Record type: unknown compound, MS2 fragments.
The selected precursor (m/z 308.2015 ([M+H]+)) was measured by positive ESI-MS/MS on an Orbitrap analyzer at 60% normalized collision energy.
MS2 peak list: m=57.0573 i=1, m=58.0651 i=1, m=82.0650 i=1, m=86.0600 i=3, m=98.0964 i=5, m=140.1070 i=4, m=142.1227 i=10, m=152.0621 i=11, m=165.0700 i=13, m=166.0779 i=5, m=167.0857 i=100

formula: C21H25NO
smiles: CN1C2CCC1CC(OC(c1ccccc1)c1ccccc1)C2
name: benztropine
